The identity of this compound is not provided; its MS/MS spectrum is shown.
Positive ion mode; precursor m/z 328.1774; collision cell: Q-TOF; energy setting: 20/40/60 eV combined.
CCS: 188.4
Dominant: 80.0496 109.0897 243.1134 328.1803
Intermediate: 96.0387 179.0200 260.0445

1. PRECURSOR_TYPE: [M+H]+
2. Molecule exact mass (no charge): 327.1695
3. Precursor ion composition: C17H22N5O2+
4. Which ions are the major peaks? 243.1134 C14H15N2O2+; 109.0897 C7H11N+; 80.0496 C5H6N+
5. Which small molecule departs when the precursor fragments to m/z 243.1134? C3H7N3
6. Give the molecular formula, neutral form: C17H21N5O2
7. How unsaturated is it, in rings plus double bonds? 10
8. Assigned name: 4-{2-[(3S,4S)-3-methoxy-4-(1-methyl-1H-1,2,3-triazol-4-yl)pyrrolidin-1-yl]ethoxy}benzonitrile
9. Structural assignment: COC1CN(CCOc2ccc(C#N)cc2)CC1c1cn(C)nn1
